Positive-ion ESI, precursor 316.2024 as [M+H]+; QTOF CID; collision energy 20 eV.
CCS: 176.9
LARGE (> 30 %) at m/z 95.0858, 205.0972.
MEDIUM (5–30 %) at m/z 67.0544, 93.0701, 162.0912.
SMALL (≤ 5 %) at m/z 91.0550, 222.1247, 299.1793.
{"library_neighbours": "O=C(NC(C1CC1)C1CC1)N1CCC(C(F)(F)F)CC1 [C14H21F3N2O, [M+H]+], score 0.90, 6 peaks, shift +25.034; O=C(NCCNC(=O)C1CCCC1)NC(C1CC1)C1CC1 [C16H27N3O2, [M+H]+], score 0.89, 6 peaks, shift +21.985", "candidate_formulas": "C11H25N9S (-0.8 ppm), C18H25N3O2 (+1.4 ppm), C8H23F2N9O2 (+2.7 ppm), C17H30ClNO2 (-4.4 ppm), C16H24F3N3 (+9.2 ppm); 18 CHNOPSFCl formulas within 10 ppm", "formula": "C18H25N3O2", "fragments": "205.0972 C11H13N2O2+, 162.0912 C10H12NO+, 95.0858 C7H11+, 93.0701 C7H9+, 67.0544 C5H7+", "smiles": "C1(C(NC(=O)NCCc2ccc(NC(C)=O)cc2)C2CC2)CC1"}
